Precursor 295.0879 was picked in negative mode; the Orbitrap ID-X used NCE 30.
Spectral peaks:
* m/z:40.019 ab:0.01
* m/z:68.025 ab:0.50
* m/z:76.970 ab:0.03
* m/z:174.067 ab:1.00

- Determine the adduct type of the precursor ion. [M-H]-
- Neutral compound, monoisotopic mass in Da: 296.0943
- Candidate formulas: C9H17FN4O4S (-0.9 ppm), C14H17ClF4 (-1.1 ppm), C12H16N4O3S (+2.9 ppm), C17H13FN2O2 (-3.1 ppm), C10H18F2N4S2 (+3.7 ppm); 22 CHNOPSFCl formulas within 5 ppm
- Give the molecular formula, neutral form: C12H16N4O3S
- What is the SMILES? CS(=O)(=O)NCCn1cc(C(O)c2ccccc2)nn1
